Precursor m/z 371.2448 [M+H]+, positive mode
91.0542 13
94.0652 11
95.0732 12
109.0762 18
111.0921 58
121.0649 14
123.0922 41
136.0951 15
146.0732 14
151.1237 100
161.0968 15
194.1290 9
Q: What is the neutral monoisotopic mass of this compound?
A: 370.2369
Q: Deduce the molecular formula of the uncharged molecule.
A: C21H30N4O2
Q: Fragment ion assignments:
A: 151.1237 C9H15N2+, 123.0922 C7H11N2+, 111.0921 C6H11N2+
Q: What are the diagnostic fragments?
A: 91.0542 = benzyl/tropylium
Q: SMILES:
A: CCC(NC(=O)N1CCC(c2ccc(OC)cc2)C1)c1c(C)nn(C)c1C
Q: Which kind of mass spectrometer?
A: Bruker timsTOF Pro 2
Q: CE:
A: 60 eV
Q: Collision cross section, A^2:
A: 183.2
